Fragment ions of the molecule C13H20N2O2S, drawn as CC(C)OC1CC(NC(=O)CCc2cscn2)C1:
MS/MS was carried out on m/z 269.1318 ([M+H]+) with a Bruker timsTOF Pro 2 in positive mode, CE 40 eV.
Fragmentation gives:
- TALL (>30%): 112.022 [C5H6NS+],140.017 [C6H6NOS+]
- MEDIUM (5-30%): 98.006 [C4H4NS+],85.011
